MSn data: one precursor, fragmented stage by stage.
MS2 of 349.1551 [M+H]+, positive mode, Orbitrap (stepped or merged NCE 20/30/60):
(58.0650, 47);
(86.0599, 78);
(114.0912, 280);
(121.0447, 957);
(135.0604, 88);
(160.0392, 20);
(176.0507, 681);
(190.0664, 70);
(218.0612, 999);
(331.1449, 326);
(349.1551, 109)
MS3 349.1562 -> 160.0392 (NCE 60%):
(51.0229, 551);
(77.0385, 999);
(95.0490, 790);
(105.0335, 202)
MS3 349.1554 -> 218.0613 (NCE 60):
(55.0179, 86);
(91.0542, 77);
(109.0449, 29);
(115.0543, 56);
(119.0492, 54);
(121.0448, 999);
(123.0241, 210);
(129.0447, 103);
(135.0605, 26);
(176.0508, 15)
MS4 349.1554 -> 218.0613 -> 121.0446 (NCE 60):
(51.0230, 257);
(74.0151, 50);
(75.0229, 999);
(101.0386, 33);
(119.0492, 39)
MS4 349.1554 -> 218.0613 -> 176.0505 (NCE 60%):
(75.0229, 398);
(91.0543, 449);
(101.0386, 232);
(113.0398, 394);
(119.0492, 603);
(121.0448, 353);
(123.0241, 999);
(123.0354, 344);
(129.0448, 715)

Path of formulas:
C18H22FN2O4+ -(C6H13NO2)-> C12H9FNO2+ -(C2H2O)-> C10H7FNO+
From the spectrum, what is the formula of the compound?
C18H21FN2O4
Q: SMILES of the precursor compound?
O=C(CCc1ncc(-c2ccccc2F)o1)N1CCOCC1CCO
